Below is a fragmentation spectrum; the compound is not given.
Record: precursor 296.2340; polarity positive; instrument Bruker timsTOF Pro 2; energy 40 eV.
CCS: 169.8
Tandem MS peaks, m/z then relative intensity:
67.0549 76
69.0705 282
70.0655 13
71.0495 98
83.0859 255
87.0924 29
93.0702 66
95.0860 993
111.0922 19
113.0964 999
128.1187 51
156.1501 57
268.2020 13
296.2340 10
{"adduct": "[M+H]+", "formula": "C16H29N3O2", "groups": "amide, secondary amine, tertiary amine, piperazine, pyrrolidine", "smiles": "C1CC(N2CCN(C(=O)C3(CC)CCOCC3)CC2)CN1"}
